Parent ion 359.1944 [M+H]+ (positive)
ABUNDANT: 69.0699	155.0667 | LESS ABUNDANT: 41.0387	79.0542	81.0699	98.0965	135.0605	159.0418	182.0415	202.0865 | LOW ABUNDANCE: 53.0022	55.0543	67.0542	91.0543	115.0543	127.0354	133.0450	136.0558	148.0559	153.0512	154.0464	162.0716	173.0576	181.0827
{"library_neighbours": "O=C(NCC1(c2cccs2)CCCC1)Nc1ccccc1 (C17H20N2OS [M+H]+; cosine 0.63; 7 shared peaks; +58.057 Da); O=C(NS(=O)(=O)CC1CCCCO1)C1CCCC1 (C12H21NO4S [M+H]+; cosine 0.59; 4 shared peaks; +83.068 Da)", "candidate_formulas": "C19H29F2O2P (-0.6 ppm), C18H25F3N2O2 (+0.9 ppm), C16H30N4OS2 (+2.8 ppm), C16H30F3O3P (-3.7 ppm), C21H24F2N2O (+4.1 ppm); 25 CHNOPSFCl formulas within 5 ppm", "formula": "C18H25F3N2O2", "fragments": "159.0418 C8H6F3+, 155.0667 C9H9F2+, 135.0605 C9H8F+, 98.0965 C6H12N+, 81.0699 C6H9+, 79.0542 C6H7+, 69.0699 C5H9+, 41.0387 C3H5+", "diagnostic_ions": "91.0543 = benzyl/tropylium", "smiles": "CC(CCNC(=O)N1CC(C(C)(C)O)C1)c1cccc(C(F)(F)F)c1", "instrument": "Orbitrap ID-X", "collision_energy": "60% (normalized)"}
